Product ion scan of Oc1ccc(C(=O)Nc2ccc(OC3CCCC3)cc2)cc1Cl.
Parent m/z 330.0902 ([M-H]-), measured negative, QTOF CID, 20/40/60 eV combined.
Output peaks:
- 330.090 (100) (C18H17ClNO3-)
- 125.988 (47) (C6H3ClO-)
- 153.983 (36) (C7H3ClO2-)
- 261.020 (31) (C13H8ClNO3-)
- 107.038 (20) (C6H5NO-)
- 126.996 (12) (C6H4ClO-)
CCS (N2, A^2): 191.1
